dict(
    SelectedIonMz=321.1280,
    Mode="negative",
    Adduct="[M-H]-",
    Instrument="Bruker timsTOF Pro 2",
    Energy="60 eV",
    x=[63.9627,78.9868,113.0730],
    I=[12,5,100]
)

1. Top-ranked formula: C16H22N2O3S
2. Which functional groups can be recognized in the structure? amide; sulfonamide; benzene ring; pyrrolidine
3. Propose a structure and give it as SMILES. CS(=O)(=O)N1CCCC1C(=O)NC1CCCc2ccccc21
